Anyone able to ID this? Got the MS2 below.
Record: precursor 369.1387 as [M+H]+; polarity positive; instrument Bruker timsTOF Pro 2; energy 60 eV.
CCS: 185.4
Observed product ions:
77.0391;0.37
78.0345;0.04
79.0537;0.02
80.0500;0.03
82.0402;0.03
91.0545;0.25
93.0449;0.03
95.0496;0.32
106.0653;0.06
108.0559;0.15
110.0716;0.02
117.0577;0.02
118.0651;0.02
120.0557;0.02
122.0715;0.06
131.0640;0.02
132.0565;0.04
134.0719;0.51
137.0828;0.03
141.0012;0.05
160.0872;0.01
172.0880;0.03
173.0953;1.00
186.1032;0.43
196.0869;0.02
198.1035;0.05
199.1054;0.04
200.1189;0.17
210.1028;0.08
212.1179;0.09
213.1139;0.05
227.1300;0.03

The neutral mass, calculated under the [M+H]+ assumption, is 369.1387 - 1.0073 = 368.1314 Da.
With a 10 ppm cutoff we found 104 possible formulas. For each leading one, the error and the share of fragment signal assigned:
C16H21FN4O3S -1.1 ppm, 100%
C10H22FN8O2PS +1.7 ppm, 100%
C14H15F3N8O -1.8 ppm, 99%
C19H20N4O2S +2.0 ppm, 99%
C16H18F6N2O -2.5 ppm, 93%
C19H20N4O2S and C16H21FN4O3S explain the fragments about equally well. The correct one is C19H20N4O2S (+2.0 ppm, RDBE 12).
Interpretation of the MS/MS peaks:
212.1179 C13H14N3+, loss of C6H7NO2S
200.1189 C12H14N3+, loss of C7H7NO2S
186.1032 C11H12N3+, loss of C8H9NO2S
134.0719 C7H8N3+, loss of C12H13NO2S
108.0559 C5H6N3+, loss of C14H15NO2S
91.0545 C7H7+, loss of C12H14N4O2S; benzyl/tropylium
77.0391 C6H5+, loss of C13H16N4O2S; phenyl
Possible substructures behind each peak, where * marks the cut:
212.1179 *C1CCc2nnc(Cc3ccccc3)n2C1
200.1189 *CCc1nnc(Cc2ccccc2)n1C*
134.0719 *Cc1nnc2n1CC(*)CC2
91.0545 *Cc1ccccc1
We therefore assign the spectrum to O=S(=O)(NC1CCc2nnc(Cc3ccccc3)n2C1)c1ccccc1, a compound of formula C19H20N4O2S.
